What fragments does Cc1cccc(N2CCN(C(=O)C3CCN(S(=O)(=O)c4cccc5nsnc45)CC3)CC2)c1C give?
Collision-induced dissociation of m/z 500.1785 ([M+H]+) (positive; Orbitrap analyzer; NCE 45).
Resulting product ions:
67.0541;0.20 C5H7+
82.0649;0.11 C5H8N+
83.0728;0.13 C5H9N+
98.0599;0.20 C5H8NO+
110.0599;0.09 C6H8NO+
111.0677;0.10 C6H9NO+
126.0547;0.04
148.1119;0.10 C10H14N+
189.1385;0.07 C12H17N2+
191.1542;1.00 C12H19N2+
215.9897;0.05 C6H6N3O2S2+
216.9738;0.17
227.9897;0.96 C7H6N3O2S2+
282.0368;0.15 C11H12N3O2S2+
310.0317;0.05 C12H12N3O3S2+
379.0895;0.03 C16H19N4O3S2+
457.1364;0.02 C22H25N4O3S2+
